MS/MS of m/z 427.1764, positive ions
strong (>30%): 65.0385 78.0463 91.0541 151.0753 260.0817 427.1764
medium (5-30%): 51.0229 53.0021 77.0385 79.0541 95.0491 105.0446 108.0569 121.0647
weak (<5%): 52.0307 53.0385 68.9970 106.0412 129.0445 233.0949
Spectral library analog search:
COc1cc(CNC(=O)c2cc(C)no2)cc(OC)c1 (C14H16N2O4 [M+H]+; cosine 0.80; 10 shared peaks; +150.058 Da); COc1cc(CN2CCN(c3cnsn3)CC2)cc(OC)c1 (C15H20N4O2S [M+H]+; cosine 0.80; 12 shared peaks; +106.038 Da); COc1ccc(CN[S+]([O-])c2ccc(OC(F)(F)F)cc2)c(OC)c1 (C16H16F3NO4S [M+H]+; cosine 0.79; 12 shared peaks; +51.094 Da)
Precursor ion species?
[M+H]+
Neutral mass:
426.1692
Elemental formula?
C25H22N4O3
Interpreted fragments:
260.0817 C16H10N3O+, 151.0753 C9H11O2+, 121.0647 C8H9O+, 108.0569 C7H8O+, 95.0491 C6H7O+, 91.0541 C7H7+, 78.0463 C6H6+, 77.0385 C6H5+
Give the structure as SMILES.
COc1cc(CNC(=O)c2cnc(-c3ccccc3)nc2-c2ccncc2)cc(OC)c1
Instrument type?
Orbitrap ID-X, MSn scans merged into one pseudo-MS2
Collision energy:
NCE 20/40/45/60 merged
